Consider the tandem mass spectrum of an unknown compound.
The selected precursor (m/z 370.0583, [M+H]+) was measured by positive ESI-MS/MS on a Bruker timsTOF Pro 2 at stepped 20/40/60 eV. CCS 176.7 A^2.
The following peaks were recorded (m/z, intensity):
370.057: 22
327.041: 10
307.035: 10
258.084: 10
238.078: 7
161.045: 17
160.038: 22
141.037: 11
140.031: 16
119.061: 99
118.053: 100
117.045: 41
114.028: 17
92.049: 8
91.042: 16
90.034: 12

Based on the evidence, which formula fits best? C14H10F3N5O2S
Annotation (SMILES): O=S(=O)(Nc1cccc(C(F)(F)F)c1)c1cccc(-n2cnnn2)c1
Identify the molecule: 3-(1H-1,2,3,4-tetrazol-1-yl)-N-[3-(trifluoromethyl)phenyl]benzene-1-sulfonamide
